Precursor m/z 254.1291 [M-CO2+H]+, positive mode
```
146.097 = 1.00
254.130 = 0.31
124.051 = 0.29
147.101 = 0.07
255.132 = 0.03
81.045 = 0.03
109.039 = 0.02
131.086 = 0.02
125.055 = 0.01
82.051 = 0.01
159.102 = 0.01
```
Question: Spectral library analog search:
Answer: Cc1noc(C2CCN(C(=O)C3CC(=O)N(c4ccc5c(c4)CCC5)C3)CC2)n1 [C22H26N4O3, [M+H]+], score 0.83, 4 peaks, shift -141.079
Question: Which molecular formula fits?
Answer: C16H15N3O3
Question: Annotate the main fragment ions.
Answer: 146.097 C10H12N+, 124.051 C5H6N3O+
Question: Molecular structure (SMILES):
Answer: O=C(O)c1nccnc1C(=O)NC1CCCc2ccccc21
Question: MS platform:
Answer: Bruker timsTOF Pro 2
Question: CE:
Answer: 20 eV
Question: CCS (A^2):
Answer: 170.0
